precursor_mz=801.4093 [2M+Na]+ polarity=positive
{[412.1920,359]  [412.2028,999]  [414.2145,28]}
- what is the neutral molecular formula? C24H27N3O2
- Instrument: Bruker timsTOF Pro 2
- CE: 20 eV
- CCS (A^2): 281.3
